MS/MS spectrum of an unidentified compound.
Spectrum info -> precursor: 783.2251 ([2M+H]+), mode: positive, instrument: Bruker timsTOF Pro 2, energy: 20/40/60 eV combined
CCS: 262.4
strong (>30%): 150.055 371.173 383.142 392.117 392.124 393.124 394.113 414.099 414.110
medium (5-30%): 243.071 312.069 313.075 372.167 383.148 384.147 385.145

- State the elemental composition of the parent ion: C38H39Cl2F2N6O6+
- Which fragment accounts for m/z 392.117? C19H20ClFN3O3+
- Give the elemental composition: C19H19ClFN3O3
- Anyone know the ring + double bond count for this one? 11
- Give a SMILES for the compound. CCc1c[nH]c(=O)c(C(=O)N2CCN(C(=O)c3c(F)cccc3Cl)CC2)c1
